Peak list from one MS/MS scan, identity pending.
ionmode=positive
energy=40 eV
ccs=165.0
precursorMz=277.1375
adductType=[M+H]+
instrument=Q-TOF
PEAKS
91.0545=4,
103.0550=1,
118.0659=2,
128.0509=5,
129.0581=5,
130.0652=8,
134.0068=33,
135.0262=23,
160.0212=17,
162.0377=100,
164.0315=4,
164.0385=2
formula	C15H20N2OS
smiles	CCC(C)(C)NC(=O)C(C)Sc1cccc(C#N)c1
